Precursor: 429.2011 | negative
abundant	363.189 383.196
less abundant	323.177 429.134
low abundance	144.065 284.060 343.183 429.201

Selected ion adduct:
[M+HCOO]-
Formulas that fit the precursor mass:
C20H27F3N2O2 (+1.1 ppm), C16H29N6O3P (-2.5 ppm), C15H28ClF3N6 (+3.4 ppm), C16H32O10 (+8.7 ppm); 65 CHNOPSFCl formulas within 10 ppm
Predicted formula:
C20H27F3N2O2
Neutral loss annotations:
CH2O2 (formic acid from the adduct) to 383.196
What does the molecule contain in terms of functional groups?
amide, alcohol, tertiary amine, benzene ring, pyrrolidine, trifluoromethyl
Annotated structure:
O=C(NCC1CC(O)CN1Cc1ccccc1)C1CCCCC1C(F)(F)F
MS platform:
Bruker timsTOF Pro 2
CE:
20 eV
Collision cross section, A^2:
196.3
